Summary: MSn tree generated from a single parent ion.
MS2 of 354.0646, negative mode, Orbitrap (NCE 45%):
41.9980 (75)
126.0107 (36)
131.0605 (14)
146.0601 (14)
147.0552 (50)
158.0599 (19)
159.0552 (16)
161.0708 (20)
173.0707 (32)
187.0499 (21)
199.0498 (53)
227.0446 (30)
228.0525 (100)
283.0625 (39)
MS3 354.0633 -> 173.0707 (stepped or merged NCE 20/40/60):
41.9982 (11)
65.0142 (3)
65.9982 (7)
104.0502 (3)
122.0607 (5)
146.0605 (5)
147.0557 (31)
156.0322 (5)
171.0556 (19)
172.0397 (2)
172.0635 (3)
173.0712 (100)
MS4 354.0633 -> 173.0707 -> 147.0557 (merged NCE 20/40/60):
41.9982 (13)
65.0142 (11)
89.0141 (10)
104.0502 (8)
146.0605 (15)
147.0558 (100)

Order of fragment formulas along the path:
C18H13ClN3O3- -(C8H4ClNO2)-> C10H9N2O- -(C2H2)-> C8H7N2O-
Fragmented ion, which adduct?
[M-H]-
Which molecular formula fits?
C18H14ClN3O3
Canonical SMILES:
Cc1cc(C)c2c3c(oc2n1)C(=O)N(c1cccc(Cl)c1)CC(=O)N3
Common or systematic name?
4-(3-chlorophenyl)-8,10-dimethyl-3,4-dihydro-1H-pyrido[3',2':4,5]furo[3,2-e][1,4]diazepine-2,5-dione
